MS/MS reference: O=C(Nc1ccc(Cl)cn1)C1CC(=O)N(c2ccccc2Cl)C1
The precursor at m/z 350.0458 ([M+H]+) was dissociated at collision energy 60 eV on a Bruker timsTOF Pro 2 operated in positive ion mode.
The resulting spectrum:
76.019 = 20 | 77.039 = 214 | 104.050 = 43 | 105.058 = 49 | 111.000 = 37 | 111.996 = 353 | 129.022 = 262 | 130.066 = 47 | 138.011 = 44 | 140.027 = 1000 | 141.025 = 160 | 155.001 = 29 | 165.022 = 311 | 169.018 = 22 | 183.033 = 44
